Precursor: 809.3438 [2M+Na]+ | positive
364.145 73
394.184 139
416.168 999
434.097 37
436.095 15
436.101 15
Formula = C19H22F3N5O
Instrument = Bruker timsTOF Pro 2
Collision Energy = 40 eV
Ccs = 267.8
